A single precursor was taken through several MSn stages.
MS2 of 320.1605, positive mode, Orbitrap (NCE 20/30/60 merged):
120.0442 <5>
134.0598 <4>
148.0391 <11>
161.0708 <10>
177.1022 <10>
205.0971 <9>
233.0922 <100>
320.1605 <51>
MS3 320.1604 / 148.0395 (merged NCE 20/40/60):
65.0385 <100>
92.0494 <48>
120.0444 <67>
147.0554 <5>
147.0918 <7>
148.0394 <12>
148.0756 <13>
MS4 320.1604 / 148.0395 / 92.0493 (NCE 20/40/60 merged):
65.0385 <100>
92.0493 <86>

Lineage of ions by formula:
C16H22N3O4+, minus C8H16N2O2 gives C8H6NO2+, minus C2O2 gives C6H6N+
1. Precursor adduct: [M+H]+
2. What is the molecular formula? C16H21N3O4
3. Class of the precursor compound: Benzoic acids and derivatives
4. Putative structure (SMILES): Nc1cc(C(=O)N2CCOCC2)cc(C(=O)N2CCOCC2)c1
5. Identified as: 3,5-bis(4-morpholinylcarbonyl)phenylamine
